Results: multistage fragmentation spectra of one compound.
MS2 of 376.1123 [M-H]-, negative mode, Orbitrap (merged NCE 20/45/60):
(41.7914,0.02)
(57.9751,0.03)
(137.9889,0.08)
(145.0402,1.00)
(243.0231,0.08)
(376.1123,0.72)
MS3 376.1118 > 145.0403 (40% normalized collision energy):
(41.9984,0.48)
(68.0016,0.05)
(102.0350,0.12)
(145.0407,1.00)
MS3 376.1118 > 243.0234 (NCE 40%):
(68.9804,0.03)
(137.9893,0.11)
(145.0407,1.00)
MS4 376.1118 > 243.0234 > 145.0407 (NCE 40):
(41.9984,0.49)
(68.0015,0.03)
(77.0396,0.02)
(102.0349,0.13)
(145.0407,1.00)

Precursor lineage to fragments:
C21H18N3O2S- -(C9H11N)-> C12H7N2O2S-
{"formula": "C21H19N3O2S", "smiles": "O=C(Nc1nc(CC(=O)N2CCCc3ccccc32)cs1)c1ccccc1"}
